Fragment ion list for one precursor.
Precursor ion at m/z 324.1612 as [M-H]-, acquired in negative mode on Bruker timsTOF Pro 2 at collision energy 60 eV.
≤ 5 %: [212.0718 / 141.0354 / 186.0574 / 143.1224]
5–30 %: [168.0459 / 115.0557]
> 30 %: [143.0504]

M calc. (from [M-H]-): 324.1612 + 1.0073 = 325.1685 Da
Considering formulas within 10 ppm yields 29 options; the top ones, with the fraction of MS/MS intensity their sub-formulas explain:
C13H23N7OS 0.0 ppm, 93%
C20H23NO3 +2.1 ppm, 99%
C15H24ClN5O +4.7 ppm, 90%
C14H24N5O2P +5.3 ppm, 89%
Scoring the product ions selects C20H23NO3 (mass error +2.1 ppm, RDBE 10).
Going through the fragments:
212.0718 C13H10NO2-, loss of C7H12O
168.0459 C11H6NO-, loss of C9H16O2
143.0504 C10H7O-, loss of C10H15NO2
141.0354 C10H5O-, loss of C10H17NO2
115.0557 C9H7-, loss of C11H15NO3
Explained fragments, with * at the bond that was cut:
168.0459 *NC(=O)c1ccc2ccccc2c1*
143.0504 *c1ccc2ccccc2c1O
141.0354 *c1ccc2ccccc2c1O
All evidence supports C20H23NO3 with the connectivity O=C(NC1CCOC2(CCCC2)C1)c1ccc2ccccc2c1O.
Stereochemistry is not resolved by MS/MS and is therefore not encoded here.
